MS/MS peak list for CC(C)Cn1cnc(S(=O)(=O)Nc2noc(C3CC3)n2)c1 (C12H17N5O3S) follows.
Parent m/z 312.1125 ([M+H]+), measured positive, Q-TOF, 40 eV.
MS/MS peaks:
189.0510 8
187.0542 100
133.0522 7
130.9918 50
123.0924 20
96.0814 15
87.0015 9
84.0811 27
Collision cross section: 174.5
